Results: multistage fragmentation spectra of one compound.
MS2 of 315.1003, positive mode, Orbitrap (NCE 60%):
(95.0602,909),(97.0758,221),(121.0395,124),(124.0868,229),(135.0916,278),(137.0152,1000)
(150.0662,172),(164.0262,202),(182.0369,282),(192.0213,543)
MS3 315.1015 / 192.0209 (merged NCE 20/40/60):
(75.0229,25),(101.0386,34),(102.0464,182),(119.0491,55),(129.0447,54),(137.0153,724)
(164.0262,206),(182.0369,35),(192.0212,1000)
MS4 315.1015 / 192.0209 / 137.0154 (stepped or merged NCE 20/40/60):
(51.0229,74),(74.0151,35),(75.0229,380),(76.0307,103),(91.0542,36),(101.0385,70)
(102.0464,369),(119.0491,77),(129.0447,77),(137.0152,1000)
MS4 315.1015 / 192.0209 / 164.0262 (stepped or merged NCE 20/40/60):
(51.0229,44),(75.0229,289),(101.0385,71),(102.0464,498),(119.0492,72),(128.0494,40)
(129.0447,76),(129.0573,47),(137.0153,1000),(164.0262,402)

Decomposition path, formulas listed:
C16H16ClN4O+, minus C6H9N3 gives C10H7ClNO+, minus C2HNO gives C8H6Cl+
C16H16ClN4O+, minus C6H9N3 gives C10H7ClNO+, minus CO gives C9H7ClN+
{"adduct": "[M+H]+", "formula": "C16H15ClN4O", "smiles": "c1(C)cc(Cl)cc2cc(C(=O)N3Cc4cnn(C)c4C3)[nH]c12"}
